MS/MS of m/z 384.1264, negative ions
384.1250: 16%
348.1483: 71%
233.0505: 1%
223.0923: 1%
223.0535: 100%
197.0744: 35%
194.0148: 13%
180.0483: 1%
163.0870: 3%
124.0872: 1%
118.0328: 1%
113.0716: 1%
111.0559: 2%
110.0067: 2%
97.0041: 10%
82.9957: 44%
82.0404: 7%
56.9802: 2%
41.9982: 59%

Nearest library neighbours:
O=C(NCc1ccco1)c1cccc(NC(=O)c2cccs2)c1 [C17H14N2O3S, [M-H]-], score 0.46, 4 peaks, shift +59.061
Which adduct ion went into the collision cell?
[M+Cl]-
Candidate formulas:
C16H23N5O2S (-0.7 ppm), C11H24ClN9S (+1.7 ppm), C11H26F3N5S2 (-3.4 ppm); 25 CHNOPSFCl formulas within 5 ppm
Q: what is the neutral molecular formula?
C16H23N5O2S
Which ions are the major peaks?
348.1483 C16H22N5O2S-, 82.9957 C4H3S-, 41.9982 CNO-
In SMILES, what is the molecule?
CCCn1nccc1NC(=O)NC(CC)C(=O)NCc1cccs1
MS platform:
Orbitrap ID-X, MSn scans merged into one pseudo-MS2
Which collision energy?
stepped or merged NCE 15/20/40/60
